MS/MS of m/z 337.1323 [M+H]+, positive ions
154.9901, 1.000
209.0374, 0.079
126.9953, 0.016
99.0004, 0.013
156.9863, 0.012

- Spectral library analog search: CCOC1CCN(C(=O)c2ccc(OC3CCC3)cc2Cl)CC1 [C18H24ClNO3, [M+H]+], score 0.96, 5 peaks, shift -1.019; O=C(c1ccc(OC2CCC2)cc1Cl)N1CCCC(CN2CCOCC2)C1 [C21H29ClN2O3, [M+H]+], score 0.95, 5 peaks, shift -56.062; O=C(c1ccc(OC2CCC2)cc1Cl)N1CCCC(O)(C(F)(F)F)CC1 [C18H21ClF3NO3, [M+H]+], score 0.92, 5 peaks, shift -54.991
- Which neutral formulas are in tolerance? C13H22FN2O5P (0.0 ppm), C17H21ClN2O3 (+2.8 ppm), C11H19F2N6O2P (-7.4 ppm); 66 CHNOPSFCl formulas within 10 ppm
- Determine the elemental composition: C17H21ClN2O3
- Major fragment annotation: 209.0374 C11H10ClO2+, 154.9901 C7H4ClO2+
- SMILES: C1(NC(=O)c2ccc(OC3CCC3)cc2Cl)CCC(=O)NC1C
- Instrument: Bruker timsTOF Pro 2
- Collision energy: 40 eV
- CCS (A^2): 186.1
